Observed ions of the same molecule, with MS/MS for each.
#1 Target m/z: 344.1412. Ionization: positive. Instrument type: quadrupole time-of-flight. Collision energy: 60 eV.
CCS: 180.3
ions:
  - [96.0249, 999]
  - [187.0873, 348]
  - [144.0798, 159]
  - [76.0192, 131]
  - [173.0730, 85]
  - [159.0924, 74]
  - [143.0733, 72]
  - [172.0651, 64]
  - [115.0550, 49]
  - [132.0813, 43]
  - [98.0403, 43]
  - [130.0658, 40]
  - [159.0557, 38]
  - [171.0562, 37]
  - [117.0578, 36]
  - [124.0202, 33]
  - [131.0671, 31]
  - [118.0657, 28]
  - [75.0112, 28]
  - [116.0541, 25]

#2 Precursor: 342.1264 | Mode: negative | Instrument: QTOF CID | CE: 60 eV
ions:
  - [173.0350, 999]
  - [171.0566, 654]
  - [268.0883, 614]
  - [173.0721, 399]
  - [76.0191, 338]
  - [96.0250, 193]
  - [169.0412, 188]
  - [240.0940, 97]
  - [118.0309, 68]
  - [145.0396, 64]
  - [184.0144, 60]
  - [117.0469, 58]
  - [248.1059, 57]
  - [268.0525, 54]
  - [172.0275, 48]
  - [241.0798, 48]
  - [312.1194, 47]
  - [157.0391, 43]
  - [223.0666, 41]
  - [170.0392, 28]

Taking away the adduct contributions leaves 343.1339 from 344.1412 as [M+H]+, 343.1337 from 342.1264 as [M-H]-.
FORMULA: C18H18FN3O3
FRAGMENTS: from the [M+H]+ precursor, 144.0798 C10H10N+; 143.0733 C10H9N+; 132.0813 C9H10N+; 98.0403 C5H5FN+; 96.0249 C5H3FN+
SMILES: COCC(=O)N1CCCc2ccc(NC(=O)c3ccc(F)cn3)cc21
